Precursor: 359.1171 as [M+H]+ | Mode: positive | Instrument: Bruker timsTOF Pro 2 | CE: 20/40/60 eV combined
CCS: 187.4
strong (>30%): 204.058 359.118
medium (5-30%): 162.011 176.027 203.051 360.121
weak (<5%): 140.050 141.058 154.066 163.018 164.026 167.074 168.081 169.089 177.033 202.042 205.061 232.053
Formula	C19H19ClN2O3
Smiles	O=C(O)C1CCN(C(=O)c2cc(C3CC3)nc3ccc(Cl)cc23)CC1
